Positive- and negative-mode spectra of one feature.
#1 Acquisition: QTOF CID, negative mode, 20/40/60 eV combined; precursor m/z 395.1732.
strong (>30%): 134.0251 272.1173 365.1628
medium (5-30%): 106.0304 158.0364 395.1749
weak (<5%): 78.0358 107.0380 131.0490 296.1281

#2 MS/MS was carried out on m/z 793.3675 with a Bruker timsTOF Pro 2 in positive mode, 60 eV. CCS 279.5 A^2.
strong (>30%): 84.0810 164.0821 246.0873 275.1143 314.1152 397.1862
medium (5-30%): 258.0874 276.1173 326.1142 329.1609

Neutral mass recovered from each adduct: 396.1805 from 395.1732 as [M-H]-; 396.1801 from 793.3675 as [2M+H]+.
- Provide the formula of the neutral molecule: C21H24N4O4
- Fragmentation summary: from the [M-H]- precursor, 365.1628 C20H21N4O3-; 158.0364 C8H4N3O-; 134.0251 C7H4NO2-; 106.0304 C6H4NO-; 78.0358 C5H4N-
- Assigned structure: O=C(Nc1ccc(OCc2noc(C3CC3)n2)cc1)C1CC(=O)N(CC2CC2)C1
- What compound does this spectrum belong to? N-{4-[(5-cyclopropyl-1,2,4-oxadiazol-3-yl)methoxy]phenyl}-1-(cyclopropylmethyl)-5-oxopyrrolidine-3-carboxamide
